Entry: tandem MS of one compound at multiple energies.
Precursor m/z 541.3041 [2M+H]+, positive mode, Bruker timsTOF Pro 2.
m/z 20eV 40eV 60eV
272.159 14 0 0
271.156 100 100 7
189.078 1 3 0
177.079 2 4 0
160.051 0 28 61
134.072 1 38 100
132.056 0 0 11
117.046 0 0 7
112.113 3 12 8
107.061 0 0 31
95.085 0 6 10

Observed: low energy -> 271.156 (C15H19N4O+) base peak; high energy -> 134.072 (C7H8N3+) base peak.
Q: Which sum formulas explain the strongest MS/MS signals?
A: 271.156 C15H19N4O+, 160.051 C8H6N3O+, 134.072 C7H8N3+, 132.056 C7H6N3+, 112.113 C7H14N+, 107.061 C6H7N2+
Q: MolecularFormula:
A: C15H18N4O
Q: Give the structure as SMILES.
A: CC1CC1C1CC1NC(=O)Nc1cnn2ccccc12
